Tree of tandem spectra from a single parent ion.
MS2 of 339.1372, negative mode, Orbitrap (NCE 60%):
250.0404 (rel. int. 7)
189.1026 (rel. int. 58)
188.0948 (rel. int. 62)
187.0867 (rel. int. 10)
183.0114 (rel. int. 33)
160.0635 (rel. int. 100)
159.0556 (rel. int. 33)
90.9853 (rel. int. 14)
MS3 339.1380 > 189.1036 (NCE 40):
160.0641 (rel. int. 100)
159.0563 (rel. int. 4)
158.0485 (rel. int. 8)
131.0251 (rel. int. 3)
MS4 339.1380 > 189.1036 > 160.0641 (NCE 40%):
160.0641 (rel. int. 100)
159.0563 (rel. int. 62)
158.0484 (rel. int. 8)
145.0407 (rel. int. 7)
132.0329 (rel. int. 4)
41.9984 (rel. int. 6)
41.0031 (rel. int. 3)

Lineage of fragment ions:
C16H23N2O4S- -(C5H10O3S)-> C11H13N2O- -(C2H5)-> C9H8N2O-
adduct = [M-H]-
formula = C16H24N2O4S
smiles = C1(=O)CCc2cc(NS(=O)(=O)CCOC(C)C)ccc2N1CC
